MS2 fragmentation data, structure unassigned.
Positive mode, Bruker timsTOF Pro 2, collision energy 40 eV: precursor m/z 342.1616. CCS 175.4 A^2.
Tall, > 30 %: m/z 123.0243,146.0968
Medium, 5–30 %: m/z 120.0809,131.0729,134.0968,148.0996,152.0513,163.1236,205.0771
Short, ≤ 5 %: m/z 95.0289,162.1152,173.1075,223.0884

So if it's [M+H]+, the molecule itself is 342.1616 - 1.0073 = 341.1543 Da.
Mass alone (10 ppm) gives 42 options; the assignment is C19H20FN3O2, error +1.1 ppm, RDBE 11.
Product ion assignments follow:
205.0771 C11H10FN2O+, loss of C8H11NO
152.0513 C8H7FNO+, loss of C11H14N2O
146.0968 C10H12N+, loss of C9H9FN2O2
134.0968 C9H12N+, loss of C10H9FN2O2
131.0729 C9H9N+, loss of C10H12FN2O2
123.0243 C7H4FO+, loss of C12H17N3O
120.0809 C8H10N+, loss of C11H11FN2O2
Each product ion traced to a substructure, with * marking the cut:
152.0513 *CNC(=O)c1ccccc1F
146.0968 *CCN(C)c1ccccc1C*
123.0243 *C(=O)c1ccccc1F
Best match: CN1CCN(C(=O)CNC(=O)c2ccccc2F)Cc2ccccc21 [C19H20FN3O2]
